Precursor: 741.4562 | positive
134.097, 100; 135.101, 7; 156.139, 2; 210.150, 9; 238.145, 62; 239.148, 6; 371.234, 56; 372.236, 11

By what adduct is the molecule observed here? [2M+H]+. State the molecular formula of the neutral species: C22H30N2O3. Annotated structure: Cc1cccc(N2CC(C(=O)N3CCC(C4CCOC4)CC3)CC2=O)c1C. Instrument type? Bruker timsTOF Pro 2. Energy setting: 60 eV. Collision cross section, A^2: 278.7.
